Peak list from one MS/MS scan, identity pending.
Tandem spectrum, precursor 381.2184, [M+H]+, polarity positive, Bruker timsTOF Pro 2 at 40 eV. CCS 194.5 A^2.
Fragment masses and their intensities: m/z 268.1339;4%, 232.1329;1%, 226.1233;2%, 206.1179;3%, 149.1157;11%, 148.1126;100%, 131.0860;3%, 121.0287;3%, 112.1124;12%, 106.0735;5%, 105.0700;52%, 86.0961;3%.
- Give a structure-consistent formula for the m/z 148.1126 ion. C10H14N+
- Give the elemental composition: C23H28N2O3
- Calc. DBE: 11
- Predicted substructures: amide; benzene ring; piperidine
- Title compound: N-(2-phenylethyl)-2-[2-(piperidine-1-carbonyl)phenoxy]propanamide
- Candidate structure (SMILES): CC(Oc1ccccc1C(=O)N1CCCCC1)C(=O)NCCc1ccccc1
